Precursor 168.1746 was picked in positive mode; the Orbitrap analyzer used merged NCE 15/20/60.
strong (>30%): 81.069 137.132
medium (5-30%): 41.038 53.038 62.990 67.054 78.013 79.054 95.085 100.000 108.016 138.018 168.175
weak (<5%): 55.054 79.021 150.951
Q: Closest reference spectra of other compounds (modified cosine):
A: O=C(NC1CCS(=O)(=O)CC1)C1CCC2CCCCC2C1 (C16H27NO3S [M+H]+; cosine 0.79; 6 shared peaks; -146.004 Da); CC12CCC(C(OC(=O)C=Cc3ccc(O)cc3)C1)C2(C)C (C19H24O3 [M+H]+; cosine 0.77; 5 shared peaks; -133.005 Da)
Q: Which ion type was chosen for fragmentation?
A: [M+H]+
Q: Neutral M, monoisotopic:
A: 167.1674
Q: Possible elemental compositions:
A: C11H21N (-0.5 ppm)
Q: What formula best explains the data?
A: C11H21N
Q: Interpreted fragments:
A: 137.132 C10H17+; 95.085 C7H11+; 81.069 C6H9+; 79.054 C6H7+; 67.054 C5H7+; 55.054 C4H7+; 53.038 C4H5+; 41.038 C3H5+
Q: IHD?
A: 2
Q: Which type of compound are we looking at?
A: Prenol lipids / Monoterpenoids
Q: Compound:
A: N,2,3,3-tetramethylbicyclo[2.2.1]heptan-2-amine
Q: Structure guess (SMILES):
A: CNC1(C)C2CCC(C2)C1(C)C
Q: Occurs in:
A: Wettsteinia inversa
